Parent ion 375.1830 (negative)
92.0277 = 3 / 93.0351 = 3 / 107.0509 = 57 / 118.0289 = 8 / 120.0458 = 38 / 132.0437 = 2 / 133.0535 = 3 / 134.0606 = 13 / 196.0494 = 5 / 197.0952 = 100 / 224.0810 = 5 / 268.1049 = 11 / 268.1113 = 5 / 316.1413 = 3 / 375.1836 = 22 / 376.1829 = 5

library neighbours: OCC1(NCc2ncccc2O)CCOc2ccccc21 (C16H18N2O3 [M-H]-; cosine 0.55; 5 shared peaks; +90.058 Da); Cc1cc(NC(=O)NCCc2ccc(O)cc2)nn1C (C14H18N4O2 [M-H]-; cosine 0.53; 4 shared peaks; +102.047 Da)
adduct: [M-H]-
formula: C22H24N4O2
fragments: 224.0810 C13H10N3O-; 134.0606 C8H8NO-; 107.0509 C7H7O-
groups: methoxy, urea, benzene ring, pyrazole
smiles: C(c1ccc(OC)cc1)N(C)C(=O)Nc1c2c(nn1-c1ccccc1)CCC2
instrument: Bruker timsTOF Pro 2
collision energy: 40 eV
ccs: 200.2
